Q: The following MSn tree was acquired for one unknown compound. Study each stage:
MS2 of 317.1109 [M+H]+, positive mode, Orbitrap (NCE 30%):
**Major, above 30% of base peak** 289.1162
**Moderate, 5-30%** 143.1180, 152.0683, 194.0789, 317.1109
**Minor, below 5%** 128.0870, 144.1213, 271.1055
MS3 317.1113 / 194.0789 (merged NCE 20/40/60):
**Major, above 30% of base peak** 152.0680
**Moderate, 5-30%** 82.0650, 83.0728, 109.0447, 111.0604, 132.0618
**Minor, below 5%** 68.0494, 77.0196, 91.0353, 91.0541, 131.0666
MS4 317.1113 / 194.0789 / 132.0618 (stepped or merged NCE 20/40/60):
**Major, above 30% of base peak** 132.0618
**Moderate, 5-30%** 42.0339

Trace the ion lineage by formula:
C14H16F3N2O3+, minus C6H5NO2 gives C8H11F3NO+, minus C2H3FO gives C6H8F2N+
Question: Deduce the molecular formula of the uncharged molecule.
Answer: C14H15F3N2O3
Question: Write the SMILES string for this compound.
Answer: c1(C(=O)O)cc(C(=O)N2CCC(C(F)(F)F)C2(C)C)ccn1
